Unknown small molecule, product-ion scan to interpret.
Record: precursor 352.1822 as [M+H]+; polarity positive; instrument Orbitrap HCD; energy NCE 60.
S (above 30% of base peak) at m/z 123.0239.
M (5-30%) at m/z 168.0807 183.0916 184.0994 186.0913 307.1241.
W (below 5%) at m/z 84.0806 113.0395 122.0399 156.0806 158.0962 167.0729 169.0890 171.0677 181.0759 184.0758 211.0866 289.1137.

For [M+H]+ the neutral molecule weighs 352.1822 - 1.0073 = 351.1749.
Formula: C21H22FN3O, +0.7 ppm, RDBE 12 (one of 21 candidates at 5 ppm).
Given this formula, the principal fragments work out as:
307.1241 C19H16FN2O+, loss of dimethylamine or ethylamine (C2H7N)
184.0994 C12H12N2+, loss of C9H11FNO
184.0758 C12H10NO+, loss of C9H13FN2
183.0916 C12H11N2+, loss of C9H12FNO
168.0807 C12H10N+, loss of C9H13FN2O
167.0729 C12H9N+, loss of C9H14FN2O
123.0239 C7H4FO+, loss of C14H19N3
Each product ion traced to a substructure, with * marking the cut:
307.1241 *C1CCc2[nH]c3ccc(NC(=O)c4ccc(F)cc4)cc3c2C1
184.0994 *Nc1ccc2[nH]c3c(c2c1)CC(*)CC3
183.0916 *Nc1ccc2[nH]c3c(c2c1)CC(*)CC3
168.0807 *c1ccc2[nH]c3c(c2c1)CC(*)CC3
The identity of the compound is CN(C)C1CCc2[nH]c3ccc(NC(=O)c4ccc(F)cc4)cc3c2C1, formula C21H22FN3O.
